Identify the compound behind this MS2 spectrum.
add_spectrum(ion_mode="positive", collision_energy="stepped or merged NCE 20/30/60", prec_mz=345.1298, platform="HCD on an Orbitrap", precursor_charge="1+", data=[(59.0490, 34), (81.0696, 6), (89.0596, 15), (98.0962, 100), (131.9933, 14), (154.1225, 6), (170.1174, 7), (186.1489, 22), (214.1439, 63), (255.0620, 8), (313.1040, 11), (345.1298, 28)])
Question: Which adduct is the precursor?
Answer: [M+H]+
Question: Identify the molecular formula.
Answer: C15H24N2O3S2
Question: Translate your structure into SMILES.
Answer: COCC(OC)C(=O)N1CCC(CSc2nc(C)cs2)CC1
